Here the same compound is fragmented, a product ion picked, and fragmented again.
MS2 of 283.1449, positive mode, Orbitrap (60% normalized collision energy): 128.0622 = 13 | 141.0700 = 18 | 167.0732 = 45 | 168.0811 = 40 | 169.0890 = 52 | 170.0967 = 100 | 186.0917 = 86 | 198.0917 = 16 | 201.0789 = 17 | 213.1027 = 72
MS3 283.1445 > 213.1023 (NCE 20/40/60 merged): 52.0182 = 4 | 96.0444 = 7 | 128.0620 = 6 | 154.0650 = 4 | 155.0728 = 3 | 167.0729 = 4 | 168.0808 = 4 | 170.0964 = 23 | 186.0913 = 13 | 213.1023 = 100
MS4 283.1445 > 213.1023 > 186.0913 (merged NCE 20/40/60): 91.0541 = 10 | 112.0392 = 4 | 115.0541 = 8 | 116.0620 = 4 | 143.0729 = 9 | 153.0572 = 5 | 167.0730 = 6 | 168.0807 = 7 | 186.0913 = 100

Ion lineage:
C17H19N2O2+ -(C4H6O)-> C13H13N2O+ -(CHN)-> C12H12NO+
1. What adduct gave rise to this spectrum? [M+H]+
2. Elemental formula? C17H18N2O2
3. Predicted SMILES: O=C(NC1CCOC1)c1cncc(-c2cccc(C)c2)c1
